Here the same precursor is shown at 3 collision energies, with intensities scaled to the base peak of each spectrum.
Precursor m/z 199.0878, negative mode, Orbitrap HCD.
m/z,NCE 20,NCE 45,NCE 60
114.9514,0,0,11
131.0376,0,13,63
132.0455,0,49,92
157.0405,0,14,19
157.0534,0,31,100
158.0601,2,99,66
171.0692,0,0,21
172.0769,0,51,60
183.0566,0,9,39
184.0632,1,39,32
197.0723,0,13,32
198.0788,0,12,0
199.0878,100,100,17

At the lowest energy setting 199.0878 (C12H11N2O-) is the base peak; at the highest, 157.0534 (C10H7NO-) is.
{"adduct": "[M-H]-", "fragments": "184.0632 C11H8N2O-; 183.0566 C11H7N2O-; 172.0769 C11H10NO-; 171.0692 C11H9NO-; 158.0601 C10H8NO-; 157.0534 C10H7NO-; 157.0405 C9H5N2O-; 132.0455 C8H6NO-", "formula": "C12H12N2O", "class": "Alkaloids and derivatives > Harmala alkaloids", "smiles": "CC1=NCCc2c1[nH]c1cc(O)ccc21", "name": "harmalol"}
